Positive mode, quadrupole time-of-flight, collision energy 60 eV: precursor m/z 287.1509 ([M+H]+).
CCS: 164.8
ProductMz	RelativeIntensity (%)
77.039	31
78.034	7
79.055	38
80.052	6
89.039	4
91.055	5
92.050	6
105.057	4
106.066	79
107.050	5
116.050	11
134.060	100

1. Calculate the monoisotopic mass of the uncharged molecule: 286.1430
2. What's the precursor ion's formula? C15H19N4O2+
3. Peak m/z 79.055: C6H7+
4. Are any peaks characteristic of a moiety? 91.055 = benzyl/tropylium, 77.039 = phenyl
5. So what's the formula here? C15H18N4O2
6. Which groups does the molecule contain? amide; tertiary amine; benzene ring
7. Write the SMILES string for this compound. CN(Cc1cccc(C(N)=O)c1)Cc1nnc(C2CC2)o1
